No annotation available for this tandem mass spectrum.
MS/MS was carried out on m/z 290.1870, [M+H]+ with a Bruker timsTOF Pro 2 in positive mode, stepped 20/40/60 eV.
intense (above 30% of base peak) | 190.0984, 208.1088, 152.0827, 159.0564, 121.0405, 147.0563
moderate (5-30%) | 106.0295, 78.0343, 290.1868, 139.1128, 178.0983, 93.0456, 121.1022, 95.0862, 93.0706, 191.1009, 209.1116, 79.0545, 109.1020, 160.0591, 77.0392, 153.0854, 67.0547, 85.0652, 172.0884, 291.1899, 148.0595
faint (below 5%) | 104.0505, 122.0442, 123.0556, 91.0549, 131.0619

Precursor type [M+H]+; M(neutral) = 290.1870 - 1.0073 = 289.1797 Da.
9 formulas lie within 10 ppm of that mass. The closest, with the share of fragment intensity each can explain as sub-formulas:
C16H23N3O2 +2.4 ppm, 92%
C14H28NO3P -3.3 ppm, 71%
C11H24ClN7 +5.4 ppm, 64%
C9H20FN9O +7.7 ppm, 62%
The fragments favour C16H23N3O2 (+2.4 ppm; RDBE 7).
Candidate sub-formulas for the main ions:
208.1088 C10H14N3O2+, loss of C6H10
190.0984 C10H12N3O+, loss of C6H12O
159.0564 C9H7N2O+, loss of C7H17NO
152.0827 C7H10N3O+, loss of C9H14O
121.0405 C6H5N2O+, loss of C10H19NO
Structure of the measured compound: N-methyl-2-({6-oxaspiro[4.5]decan-9-yl}amino)pyridine-3-carboxamide, C16H23N3O2, CNC(=O)c1cccnc1NC1CCOC2(CCCC2)C1.
